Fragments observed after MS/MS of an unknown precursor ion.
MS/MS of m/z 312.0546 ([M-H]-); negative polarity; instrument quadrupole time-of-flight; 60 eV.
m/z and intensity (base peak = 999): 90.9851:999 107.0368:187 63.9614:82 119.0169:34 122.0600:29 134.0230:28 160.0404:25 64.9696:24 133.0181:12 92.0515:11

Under [M-H]-, neutral M equals 312.0546 + 1.0073 = 313.0619 Da.
Accurate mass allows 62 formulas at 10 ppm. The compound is C13H15NO6S (-0.4 ppm, 7 rings plus double bonds).
Identify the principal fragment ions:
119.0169 C4H7O2S-, loss of C9H7NO4
90.9851 C2H3O2S-, loss of C11H11NO4
63.9614 O2S-, loss of C13H14NO4
Substructure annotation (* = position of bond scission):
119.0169 *C1CCCS1(=O)=O
90.9851 *CCS(*)(=O)=O
Conclusion: 4-(1,1-dioxo-1lambda6-thiolane-2-amido)-2-methoxybenzoic acid, C13H15NO6S, COc1cc(NC(=O)C2CCCS2(=O)=O)ccc1C(=O)O.
